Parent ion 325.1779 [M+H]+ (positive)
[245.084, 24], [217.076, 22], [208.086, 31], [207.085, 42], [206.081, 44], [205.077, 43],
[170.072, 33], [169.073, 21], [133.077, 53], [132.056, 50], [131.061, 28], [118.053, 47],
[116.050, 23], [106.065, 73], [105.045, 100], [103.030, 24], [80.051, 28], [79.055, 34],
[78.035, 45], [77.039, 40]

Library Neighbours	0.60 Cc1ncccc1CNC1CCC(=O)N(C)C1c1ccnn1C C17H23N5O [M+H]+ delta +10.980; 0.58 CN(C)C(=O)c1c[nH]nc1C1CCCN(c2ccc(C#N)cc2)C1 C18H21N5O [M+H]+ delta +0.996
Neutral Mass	324.1699
Candidate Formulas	C14H29FN2OS2 (+0.3 ppm), C17H20N6O (+2.4 ppm), C14H26F2N2O2S (+7.2 ppm); 35 CHNOPSFCl formulas within 10 ppm
Formula	C17H20N6O
Fragments	133.077 C8H9N2+, 132.056 C7H6N3+, 118.053 C7H6N2+, 106.065 C7H8N+, 105.045 C6H5N2+
Smiles	CN(C)C(=O)c1c[nH]nc1C1CCCN(c2cccnc2C#N)C1
Instrument	Bruker timsTOF Pro 2
Collision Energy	60 eV
Ccs	174.2
